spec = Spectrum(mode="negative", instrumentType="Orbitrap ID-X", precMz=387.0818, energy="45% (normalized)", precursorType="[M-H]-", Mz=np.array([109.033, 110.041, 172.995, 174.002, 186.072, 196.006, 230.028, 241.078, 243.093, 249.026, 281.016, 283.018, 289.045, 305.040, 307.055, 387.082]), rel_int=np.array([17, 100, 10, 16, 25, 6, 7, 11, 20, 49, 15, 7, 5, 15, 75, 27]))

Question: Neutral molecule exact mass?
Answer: 388.0893
Question: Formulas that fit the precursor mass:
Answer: C19H17FN2O4S (-0.6 ppm), C13H19ClF6O4 (+3.8 ppm), C9H18ClF5N6OS (+5.0 ppm); 97 CHNOPSFCl formulas within 5 ppm
Question: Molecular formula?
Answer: C19H17FN2O4S
Question: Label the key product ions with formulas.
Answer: 307.055 C17H11N2O2S-, 305.040 C14H10FN2O3S-, 283.018 C14H7N2O3S-, 172.995 C6H4FNO2S-, 110.041 C6H5FN-
Question: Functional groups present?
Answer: amide, aniline nitrogen, sulfonamide, benzene ring, furan, aryl fluoride
Question: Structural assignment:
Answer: CN(Cc1ccco1)C(=O)c1cccc(S(=O)(=O)Nc2ccccc2F)c1
